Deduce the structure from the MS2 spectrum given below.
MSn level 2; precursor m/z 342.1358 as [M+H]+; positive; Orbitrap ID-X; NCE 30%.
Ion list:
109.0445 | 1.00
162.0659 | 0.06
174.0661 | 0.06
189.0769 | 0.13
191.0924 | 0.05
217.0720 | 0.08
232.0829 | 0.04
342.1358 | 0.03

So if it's [M+H]+, the molecule itself is 342.1358 - 1.0073 = 341.1285 Da.
Of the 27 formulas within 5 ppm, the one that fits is C17H16FN5O2 (-0.8 ppm, RDBE 12).
The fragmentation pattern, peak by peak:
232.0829 C10H10N5O2+, loss of C7H7F
217.0720 C10H9N4O2+, loss of C7H8FN
191.0924 C9H11N4O+, loss of C8H6FNO
189.0769 C9H9N4O+, loss of C8H8FNO
174.0661 C9H8N3O+, loss of C8H9FN2O
162.0659 C8H8N3O+, loss of C9H9FN2O
109.0445 C7H6F+, loss of C10H11N5O2; fluorobenzyl
The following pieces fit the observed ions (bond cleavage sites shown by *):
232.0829 *NC(=O)N1CCc2nc3cc[nH]n3c(=O)c2C1
217.0720 *C(=O)N1CCc2nc3cc[nH]n3c(=O)c2C1
191.0924 *N1CCc2nc3cc[nH]n3c(=O)c2C1
189.0769 *N1CCc2nc3cc[nH]n3c(=O)c2C1
These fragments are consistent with N-(4-fluorobenzyl)-9-oxo-1,5,6,9-tetrahydropyrazolo[1,5-a]pyrido[4,3-d]pyrimidine-7(8H)-carboxamide, C17H16FN5O2 (O=C(NCc1ccc(F)cc1)N1CCc2nc3cc[nH]n3c(=O)c2C1).
